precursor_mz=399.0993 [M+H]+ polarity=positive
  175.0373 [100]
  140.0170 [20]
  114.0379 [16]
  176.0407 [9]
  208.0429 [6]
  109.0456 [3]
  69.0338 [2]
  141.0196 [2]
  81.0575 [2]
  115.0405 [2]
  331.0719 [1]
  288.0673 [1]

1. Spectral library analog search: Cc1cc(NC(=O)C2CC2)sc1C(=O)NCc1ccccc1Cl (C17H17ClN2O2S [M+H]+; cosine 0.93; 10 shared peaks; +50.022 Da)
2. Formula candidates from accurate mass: C16H11F5N6O (+1.4 ppm), C18H17F3N2O3S (+2.1 ppm), C23H20ClFOS (+3.2 ppm), C15H21F2O8P (-5.5 ppm), C13H24Cl2N6S2 (+9.9 ppm); 216 CHNOPSFCl formulas within 10 ppm
3. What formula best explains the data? C18H17F3N2O3S
4. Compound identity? 5-cyclopropaneamido-3-methyl-N-{[4-(trifluoromethoxy)phenyl]methyl}thiophene-2-carboxamide
5. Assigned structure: Cc1cc(NC(=O)C2CC2)sc1C(=O)NCc1ccc(OC(F)(F)F)cc1
6. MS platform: Bruker timsTOF Pro 2
7. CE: 40 eV
8. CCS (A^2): 197.0
